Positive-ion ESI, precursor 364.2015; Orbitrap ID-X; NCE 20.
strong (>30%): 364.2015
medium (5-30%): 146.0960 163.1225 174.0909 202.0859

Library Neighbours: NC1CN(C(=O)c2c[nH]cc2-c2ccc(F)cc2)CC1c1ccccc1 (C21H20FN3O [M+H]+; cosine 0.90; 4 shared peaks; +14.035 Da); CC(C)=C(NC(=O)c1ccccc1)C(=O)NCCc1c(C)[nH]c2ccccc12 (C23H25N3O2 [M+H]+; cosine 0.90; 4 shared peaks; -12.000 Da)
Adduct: [M+H]+
Formula: C22H25N3O2
Fragments: 202.0859 C12H12NO2+; 163.1225 C10H15N2+; 146.0960 C10H12N+
Rdbe: 12
Smiles: CCOc1cccc2[nH]cc(CC(=O)NCC3(c4ccccn4)CCC3)c12
